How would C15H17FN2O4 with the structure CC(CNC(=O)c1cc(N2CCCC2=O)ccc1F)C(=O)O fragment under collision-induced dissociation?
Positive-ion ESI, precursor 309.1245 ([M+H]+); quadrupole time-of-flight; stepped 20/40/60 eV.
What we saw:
strong (>30%): 206.062 291.115
medium (5-30%): 150.036 178.066
weak (<5%): 109.046 122.041 123.047 130.065 135.048 235.089 309.124
CCS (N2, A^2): 171.5
